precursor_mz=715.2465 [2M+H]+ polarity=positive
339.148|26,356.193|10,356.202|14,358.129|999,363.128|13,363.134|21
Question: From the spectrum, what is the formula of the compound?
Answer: C19H19NO6
Question: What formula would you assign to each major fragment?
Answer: 358.129 C19H20NO6+
Question: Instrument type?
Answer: Bruker timsTOF Pro 2
Question: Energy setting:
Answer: 20 eV
Question: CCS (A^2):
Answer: 244.7
